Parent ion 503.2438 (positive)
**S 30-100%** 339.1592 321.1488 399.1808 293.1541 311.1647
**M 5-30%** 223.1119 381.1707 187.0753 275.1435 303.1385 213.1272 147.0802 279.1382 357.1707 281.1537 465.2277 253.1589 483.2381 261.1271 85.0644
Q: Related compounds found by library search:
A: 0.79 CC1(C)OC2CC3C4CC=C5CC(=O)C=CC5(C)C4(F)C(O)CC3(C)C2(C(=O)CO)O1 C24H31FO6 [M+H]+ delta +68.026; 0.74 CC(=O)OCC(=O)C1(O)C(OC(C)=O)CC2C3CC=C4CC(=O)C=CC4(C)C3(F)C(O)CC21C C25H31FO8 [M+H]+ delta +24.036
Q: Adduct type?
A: [M+H]+
Q: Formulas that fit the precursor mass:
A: C28H35FO7 (-0.3 ppm), C21H35FN6O5S (-1.7 ppm), C26H40F2O3S2 (-4.3 ppm), C22H37F3O9 (-4.9 ppm); 131 CHNOPSFCl formulas within 5 ppm
Q: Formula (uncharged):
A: C28H35FO7
Q: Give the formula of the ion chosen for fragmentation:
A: C28H36FO7+
Q: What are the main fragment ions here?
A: 399.1808 C23H27O6+; 339.1592 C21H23O4+; 321.1488 C21H21O3+; 311.1647 C20H23O3+; 223.1119 C16H15O+
Q: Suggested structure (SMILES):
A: CC(=O)OCC(=O)C12OC3(CCCC3)OC1CC1C3CCC4=CC(=O)C=CC4(C)C3(F)C(O)CC12C
Q: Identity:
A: amcinonide
Q: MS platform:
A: Orbitrap ID-X
Q: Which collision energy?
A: NCE 15
